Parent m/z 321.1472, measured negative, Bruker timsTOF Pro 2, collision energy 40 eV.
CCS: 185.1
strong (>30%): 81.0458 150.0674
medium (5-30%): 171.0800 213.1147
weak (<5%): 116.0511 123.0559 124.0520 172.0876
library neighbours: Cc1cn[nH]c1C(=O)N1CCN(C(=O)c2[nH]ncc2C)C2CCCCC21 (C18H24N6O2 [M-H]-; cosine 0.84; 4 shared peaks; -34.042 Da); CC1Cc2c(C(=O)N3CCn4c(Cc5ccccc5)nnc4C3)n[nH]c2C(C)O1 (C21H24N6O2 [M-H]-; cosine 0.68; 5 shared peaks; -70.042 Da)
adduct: [M-H]-
formula: C17H18N6O
groups: amide, benzene ring, pyrazole
smiles: Cc1cc(C(=O)N2CCn3c(Cc4ccccc4)nnc3C2)[nH]n1
name: 5-{3-benzyl-5H,6H,7H,8H-[1,2,4]triazolo[4,3-a]pyrazine-7-carbonyl}-3-methyl-1H-pyrazole
